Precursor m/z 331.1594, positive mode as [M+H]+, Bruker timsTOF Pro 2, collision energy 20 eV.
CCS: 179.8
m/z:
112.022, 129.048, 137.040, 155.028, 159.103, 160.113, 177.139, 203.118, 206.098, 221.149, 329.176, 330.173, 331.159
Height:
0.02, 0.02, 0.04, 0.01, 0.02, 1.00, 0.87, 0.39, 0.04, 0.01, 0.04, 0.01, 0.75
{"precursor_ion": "C17H23N4OS+", "fragments": "203.118 C12H15N2O+, 177.139 C11H17N2+, 160.113 C11H14N+", "formula": "C17H22N4OS", "rdbe": "9", "smiles": "Cc1ncc(CNC(=O)NC2CCCN(c3ccccc3)C2)s1", "name": "3-[(2-methyl-1,3-thiazol-5-yl)methyl]-1-(1-phenylpiperidin-3-yl)urea"}
